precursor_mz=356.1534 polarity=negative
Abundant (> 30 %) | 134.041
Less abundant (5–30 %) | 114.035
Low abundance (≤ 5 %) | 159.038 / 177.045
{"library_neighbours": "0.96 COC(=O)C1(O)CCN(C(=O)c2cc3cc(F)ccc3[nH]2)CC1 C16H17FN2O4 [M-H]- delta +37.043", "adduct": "[M-H]-", "formula": "C18H20FN5O2", "fragments": "134.041 C8H5FN-, 114.035 C8H4N-", "smiles": "Cn1cnnc1C1CC(O)C(CNC(=O)c2cc3c(F)cccc3[nH]2)C1", "instrument": "Bruker timsTOF Pro 2", "collision_energy": "60 eV", "ccs": "179.1"}
